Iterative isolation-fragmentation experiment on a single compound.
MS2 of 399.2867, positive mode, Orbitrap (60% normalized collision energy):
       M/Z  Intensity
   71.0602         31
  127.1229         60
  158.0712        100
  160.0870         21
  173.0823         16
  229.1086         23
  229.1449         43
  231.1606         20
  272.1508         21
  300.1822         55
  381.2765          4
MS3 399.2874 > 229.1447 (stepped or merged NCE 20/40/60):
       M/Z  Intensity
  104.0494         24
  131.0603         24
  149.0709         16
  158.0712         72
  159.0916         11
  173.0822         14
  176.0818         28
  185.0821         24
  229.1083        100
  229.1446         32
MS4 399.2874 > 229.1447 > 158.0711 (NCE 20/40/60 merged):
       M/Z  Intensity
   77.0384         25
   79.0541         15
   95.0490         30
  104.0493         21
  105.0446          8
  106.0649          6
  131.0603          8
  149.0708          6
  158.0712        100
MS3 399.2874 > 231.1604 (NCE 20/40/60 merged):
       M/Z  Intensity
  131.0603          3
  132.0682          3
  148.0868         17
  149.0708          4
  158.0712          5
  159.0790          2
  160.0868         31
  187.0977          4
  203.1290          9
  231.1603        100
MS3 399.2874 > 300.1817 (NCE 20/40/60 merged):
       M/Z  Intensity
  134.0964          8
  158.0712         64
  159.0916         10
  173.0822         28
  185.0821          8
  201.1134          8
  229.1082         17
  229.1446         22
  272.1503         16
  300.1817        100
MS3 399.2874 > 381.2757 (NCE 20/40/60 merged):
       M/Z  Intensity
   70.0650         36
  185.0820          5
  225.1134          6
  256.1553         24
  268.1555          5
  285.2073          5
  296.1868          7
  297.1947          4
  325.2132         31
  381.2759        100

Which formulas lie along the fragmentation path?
C22H35N6O+ -(C9H18N2O)-> C13H17N4+ -(C4H9N)-> C9H8N3+
C22H35N6O+ -(C9H16N2O)-> C13H19N4+
C22H35N6O+ -(C6H13N)-> C16H22N5O+
C22H35N6O+ -(H2O)-> C22H33N6+
ADDUCT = [M+H]+
FORMULA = C22H34N6O
SMILES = CCN(CC)c1nc(C(=O)N2CCN(CC(C)C)CC2)nc2nc(C)cc(C)c12
NAME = N,N-DIETHYL-5,7-DIMETHYL-2-[4-(2-METHYLPROPYL)PIPERAZINE-1-CARBONYL]PYRIDO[2,3-D]PYRIMIDIN-4-AMINE
